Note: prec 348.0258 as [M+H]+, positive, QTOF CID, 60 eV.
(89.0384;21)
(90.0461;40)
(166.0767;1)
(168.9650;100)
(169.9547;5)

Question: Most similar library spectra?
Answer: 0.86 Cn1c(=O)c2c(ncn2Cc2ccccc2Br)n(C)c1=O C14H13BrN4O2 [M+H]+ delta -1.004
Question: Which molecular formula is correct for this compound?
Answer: C13H18BrNO3S
Question: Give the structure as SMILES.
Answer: O=S(=O)(Cc1ccc(Br)cc1)NC1CCCCC1O
